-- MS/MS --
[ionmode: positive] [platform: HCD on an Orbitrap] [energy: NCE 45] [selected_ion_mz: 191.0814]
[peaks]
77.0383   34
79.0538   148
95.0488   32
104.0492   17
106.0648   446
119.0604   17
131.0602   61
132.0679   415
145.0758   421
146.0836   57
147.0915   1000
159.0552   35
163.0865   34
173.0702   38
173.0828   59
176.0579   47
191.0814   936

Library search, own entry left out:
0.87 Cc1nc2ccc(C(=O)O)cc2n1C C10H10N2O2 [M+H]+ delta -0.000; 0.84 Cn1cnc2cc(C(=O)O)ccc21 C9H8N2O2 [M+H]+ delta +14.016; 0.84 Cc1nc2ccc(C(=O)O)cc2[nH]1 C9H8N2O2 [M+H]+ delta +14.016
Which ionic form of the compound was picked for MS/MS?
[M+H]+
Neutral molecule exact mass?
190.0742
Which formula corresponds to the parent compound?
C10H10N2O2
Determine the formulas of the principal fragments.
147.0915 C9H11N2+, 145.0758 C9H9N2+, 132.0679 C8H8N2+
Structure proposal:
Cc1nc2cc(C(=O)O)ccc2n1C
